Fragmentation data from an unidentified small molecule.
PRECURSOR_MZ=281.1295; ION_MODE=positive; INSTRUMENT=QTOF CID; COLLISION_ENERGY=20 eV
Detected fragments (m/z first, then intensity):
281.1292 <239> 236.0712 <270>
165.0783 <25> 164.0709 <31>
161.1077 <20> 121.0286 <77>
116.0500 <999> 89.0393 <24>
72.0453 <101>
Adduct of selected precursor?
[M+H]+
From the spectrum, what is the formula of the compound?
C17H16N2O2
Assigned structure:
CN(C)C(=O)c1ccccc1OCc1ccc(C#N)cc1
